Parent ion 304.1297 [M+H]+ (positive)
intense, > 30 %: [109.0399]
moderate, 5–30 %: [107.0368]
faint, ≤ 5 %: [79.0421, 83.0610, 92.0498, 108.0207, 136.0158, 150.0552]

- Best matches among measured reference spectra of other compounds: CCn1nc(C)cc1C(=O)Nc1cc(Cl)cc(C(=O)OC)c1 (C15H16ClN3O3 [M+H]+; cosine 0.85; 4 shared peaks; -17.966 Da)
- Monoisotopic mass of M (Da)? 303.1219
- So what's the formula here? C15H17N3O4
- Key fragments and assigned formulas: 150.0552 C8H8NO2+; 109.0399 C5H5N2O+; 107.0368 C6H5NO+
- Annotation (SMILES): CCn1nc(C)cc1C(=O)Nc1ccc(C(=O)O)c(OC)c1
- Which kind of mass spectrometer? Bruker timsTOF Pro 2
- Collision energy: 60 eV
- CCS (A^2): 180.2
